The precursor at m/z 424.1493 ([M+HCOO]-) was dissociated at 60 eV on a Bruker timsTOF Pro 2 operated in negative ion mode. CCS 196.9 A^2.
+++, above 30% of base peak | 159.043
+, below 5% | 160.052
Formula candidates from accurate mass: C13H28ClF2N3O3S (+0.8 ppm), C19H20F3N3O2 (+0.9 ppm), C12H28F2N3O4PS (+1.3 ppm), C17H17N9O2 (+1.5 ppm), C12H25F4N5S2 (+6.2 ppm); 92 CHNOPSFCl formulas within 10 ppm. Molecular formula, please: C19H20F3N3O2. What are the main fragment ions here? 159.043 C8H6F3-. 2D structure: O=C(Cc1cccc(C(F)(F)F)c1)NCc1cccnc1N1CCOCC1.
